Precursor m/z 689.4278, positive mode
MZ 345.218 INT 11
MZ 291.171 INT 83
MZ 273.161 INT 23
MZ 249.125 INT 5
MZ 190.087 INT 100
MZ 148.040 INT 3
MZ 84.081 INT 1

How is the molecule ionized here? [2M+H]+
Which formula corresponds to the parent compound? C20H28N2O3
Annotated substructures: amide; benzene ring; piperidine
Deduced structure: CC(C)NC(=O)c1ccc(C(=O)N2CCC(OCC3CC3)CC2)cc1
Instrument: Bruker timsTOF Pro 2
Energy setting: 60 eV
CCS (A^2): 288.7
